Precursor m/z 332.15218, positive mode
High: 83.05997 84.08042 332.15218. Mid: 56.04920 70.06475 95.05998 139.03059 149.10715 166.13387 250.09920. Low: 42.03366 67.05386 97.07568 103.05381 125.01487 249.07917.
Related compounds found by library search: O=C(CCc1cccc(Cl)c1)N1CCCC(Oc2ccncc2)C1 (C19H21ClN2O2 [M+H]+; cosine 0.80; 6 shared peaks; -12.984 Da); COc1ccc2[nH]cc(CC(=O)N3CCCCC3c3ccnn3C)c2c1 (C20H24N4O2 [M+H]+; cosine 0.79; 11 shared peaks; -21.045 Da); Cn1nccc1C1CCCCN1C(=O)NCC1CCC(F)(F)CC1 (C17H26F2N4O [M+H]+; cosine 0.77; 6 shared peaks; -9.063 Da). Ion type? [M+H]+. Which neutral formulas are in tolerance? C18H22ClN3O (-0.7 ppm), C10H26ClN5O3S (+1.3 ppm), C13H22ClF4N3 (+3.2 ppm), C14H23FN3O3P (-3.6 ppm), C19H17N5O (+4.8 ppm); 19 CHNOPSFCl formulas within 5 ppm. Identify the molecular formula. C18H22ClN3O. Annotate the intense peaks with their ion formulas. 149.10715 C9H13N2+; 84.08042 C5H10N+; 83.05997 C4H7N2+. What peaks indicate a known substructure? 125.01487 = chlorobenzyl, 84.08042 = tetrahydropyridinium (piperidine type). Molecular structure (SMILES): Cn1nccc1C1CCCCN1C(=O)CCc1cccc(Cl)c1. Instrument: Orbitrap ID-X. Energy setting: NCE 20/45/60 merged.
